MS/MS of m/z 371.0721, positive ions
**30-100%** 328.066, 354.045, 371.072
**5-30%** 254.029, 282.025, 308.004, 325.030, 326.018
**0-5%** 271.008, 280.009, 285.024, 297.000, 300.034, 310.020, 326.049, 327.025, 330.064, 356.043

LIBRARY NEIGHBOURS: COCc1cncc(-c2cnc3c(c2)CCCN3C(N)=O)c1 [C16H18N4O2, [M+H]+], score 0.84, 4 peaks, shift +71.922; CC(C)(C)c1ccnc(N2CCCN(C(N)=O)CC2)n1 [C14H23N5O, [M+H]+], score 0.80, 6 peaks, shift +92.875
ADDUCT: [M+H]+
FORMULA: C14H19BrN4O3
FRAGMENTS: 354.045 C14H17BrN3O3+, 328.066 C13H19BrN3O2+, 325.030 C12H14BrN4O2+, 308.004 C12H11BrN3O2+, 282.025 C11H13BrN3O+
SMILES: CCOC(=O)c1nc(N2CCCN(C(N)=O)CC2)ccc1Br
NAME: ethyl 3-bromo-6-(4-carbamoyl-1,4-diazepan-1-yl)pyridine-2-carboxylate
INSTRUMENT: Bruker timsTOF Pro 2
COLLISION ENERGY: 20 eV
CCS: 170.8
